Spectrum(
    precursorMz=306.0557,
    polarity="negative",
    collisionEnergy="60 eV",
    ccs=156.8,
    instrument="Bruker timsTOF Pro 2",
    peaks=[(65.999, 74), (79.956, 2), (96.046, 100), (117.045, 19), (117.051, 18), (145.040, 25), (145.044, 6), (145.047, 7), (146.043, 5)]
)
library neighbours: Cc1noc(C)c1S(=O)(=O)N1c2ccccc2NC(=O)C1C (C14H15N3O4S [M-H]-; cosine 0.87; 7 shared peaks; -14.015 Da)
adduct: [M-H]-
neutral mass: 307.0627
formula: C13H13N3O4S
fragments: 145.044 C5H9N2OS-; 145.040 C8H5N2O-; 117.045 C7H5N2-; 96.046 C5H6NO-
groups: lactam, aniline nitrogen, sulfonamide, benzene ring
smiles: Cc1noc(C)c1S(=O)(=O)N1CC(=O)Nc2ccccc21
name: 4-[(3,5-dimethyl-1,2-oxazol-4-yl)sulfonyl]-1,2,3,4-tetrahydroquinoxalin-2-one
